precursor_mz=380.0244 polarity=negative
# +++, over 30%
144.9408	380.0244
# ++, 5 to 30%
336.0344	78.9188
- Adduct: [M-H]-
- Based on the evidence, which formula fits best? C15H16BrN3O4
- Which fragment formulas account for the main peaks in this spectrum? 336.0344 C14H15BrN3O2-, 144.9408 C3H2BrN2-, 78.9188 Br-
- Can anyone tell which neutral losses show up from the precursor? CO2 (carbon dioxide) to 336.0344
- Fingerprint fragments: 78.9188 = bromide
- Rings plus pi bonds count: 9
- Contained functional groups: carboxylic acid; amide; piperidine; furan; pyrazole; aryl bromide
- Proposed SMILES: O=C(O)C1CCCCN1C(=O)c1ccc(Cn2cc(Br)cn2)o1
- Instrument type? Bruker timsTOF Pro 2
- Energy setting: 20/40/60 eV combined
- Collision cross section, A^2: 183.1
